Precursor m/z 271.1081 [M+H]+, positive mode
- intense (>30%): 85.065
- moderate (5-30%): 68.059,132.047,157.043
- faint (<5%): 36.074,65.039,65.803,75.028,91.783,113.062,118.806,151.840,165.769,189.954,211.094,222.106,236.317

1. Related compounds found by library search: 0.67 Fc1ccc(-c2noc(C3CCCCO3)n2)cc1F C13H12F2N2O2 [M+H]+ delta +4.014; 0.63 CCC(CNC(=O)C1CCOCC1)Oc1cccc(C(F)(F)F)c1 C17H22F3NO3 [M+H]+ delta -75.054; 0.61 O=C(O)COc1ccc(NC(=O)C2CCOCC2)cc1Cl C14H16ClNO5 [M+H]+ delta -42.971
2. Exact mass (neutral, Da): 270.1004
3. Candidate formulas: C7H16ClFN6O2 (+0.3 ppm), C15H14N2O3 (+1.4 ppm), C11H18F3O2P (+4.3 ppm), C10H15ClN6O (+4.6 ppm), C9H15N6O2P (+5.2 ppm); 28 CHNOPSFCl formulas within 10 ppm
4. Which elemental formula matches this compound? C15H14N2O3
5. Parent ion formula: C15H15N2O3+
6. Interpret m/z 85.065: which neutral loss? C10H6N2O2
7. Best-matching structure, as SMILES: O1CCC(c2nc(-c3cc4ccccc4o3)no2)CC1
8. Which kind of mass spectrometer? Bruker timsTOF Pro 2
9. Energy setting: 40 eV
10. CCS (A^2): 162.1
